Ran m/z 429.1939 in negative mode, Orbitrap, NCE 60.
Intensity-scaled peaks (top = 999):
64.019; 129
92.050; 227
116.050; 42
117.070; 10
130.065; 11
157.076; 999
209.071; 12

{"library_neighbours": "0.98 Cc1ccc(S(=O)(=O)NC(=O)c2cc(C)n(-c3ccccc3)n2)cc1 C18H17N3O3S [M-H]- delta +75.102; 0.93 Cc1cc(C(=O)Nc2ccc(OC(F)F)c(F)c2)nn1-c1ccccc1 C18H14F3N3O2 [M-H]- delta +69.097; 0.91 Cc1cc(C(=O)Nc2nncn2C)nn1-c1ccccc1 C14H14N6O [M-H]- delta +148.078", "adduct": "[M-H]-", "neutral_mass": "430.2005", "candidate_formulas": "C25H26N4O3 (+1.6 ppm), C22H30ClF3N2O (+3.0 ppm), C16H31N8O2PS (-3.8 ppm), C16H32ClFN4O6 (+4.0 ppm); 69 CHNOPSFCl formulas within 5 ppm", "formula": "C25H26N4O3", "fragments": "116.050 C8H6N-, 64.019 C4H2N-", "smiles": "Cc1c(C(O)=C2C(=O)C(=O)N(CCN(C)C)C2c2ccccc2)cnn1-c1ccccc1"}
